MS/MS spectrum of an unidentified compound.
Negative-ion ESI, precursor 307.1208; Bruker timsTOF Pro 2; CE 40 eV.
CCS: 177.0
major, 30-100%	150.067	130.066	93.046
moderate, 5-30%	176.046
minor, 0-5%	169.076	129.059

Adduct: [M-H]-
Fragments: 176.046 C8H6N3O2-, 150.067 C7H8N3O-, 130.066 C9H8N-, 93.046 C5H5N2-
Formula: C17H16N4O2
Rdbe: 12
Groups: amide; benzene ring; pyridine; indole
Smiles: C(=O)(CNC(=O)c1c(C)[nH]c2ccccc12)Nc1ccccn1
Name: 2-[(2-methyl-1H-indol-3-yl)formamido]-N-(pyridin-2-yl)acetamide
